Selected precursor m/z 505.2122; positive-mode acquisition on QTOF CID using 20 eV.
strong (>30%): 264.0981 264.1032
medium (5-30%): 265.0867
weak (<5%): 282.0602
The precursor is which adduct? [2M+Na]+
Neutral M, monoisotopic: 241.1103
Molecular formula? C15H15NO2
